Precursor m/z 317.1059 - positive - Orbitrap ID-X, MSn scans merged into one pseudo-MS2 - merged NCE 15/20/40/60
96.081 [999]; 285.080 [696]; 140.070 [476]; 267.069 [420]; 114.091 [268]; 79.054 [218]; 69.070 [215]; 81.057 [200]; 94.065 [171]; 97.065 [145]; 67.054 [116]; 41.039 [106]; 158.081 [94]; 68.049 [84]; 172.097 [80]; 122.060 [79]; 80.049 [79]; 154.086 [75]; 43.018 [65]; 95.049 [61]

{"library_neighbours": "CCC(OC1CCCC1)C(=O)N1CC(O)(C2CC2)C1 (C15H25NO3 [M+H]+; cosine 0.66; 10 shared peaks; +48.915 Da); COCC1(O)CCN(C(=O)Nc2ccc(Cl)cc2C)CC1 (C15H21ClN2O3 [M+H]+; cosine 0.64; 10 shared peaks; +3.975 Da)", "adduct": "[M+H]+", "candidate_formulas": "C14H18ClFN2O3 (-1.2 ppm), C14H20O6S (+1.8 ppm), C9H15F3N4O5 (-2.6 ppm), C15H22ClO3P (-2.8 ppm), C16H17N2O3P (+3.0 ppm); 27 CHNOPSFCl formulas within 5 ppm", "formula": "C14H18ClFN2O3", "fragments": "285.080 C13H15ClFN2O2+; 267.069 C13H13ClFN2O+; 140.070 C7H10NO2+; 114.091 C6H12NO+; 96.081 C6H10N+", "neutral_losses": "CH4O (methanol) to 285.080", "groups": "alcohol; methoxy; urea; benzene ring; piperidine; aryl fluoride; aryl chloride", "smiles": "COC1(CO)CCN(C(=O)Nc2cccc(F)c2Cl)CC1"}
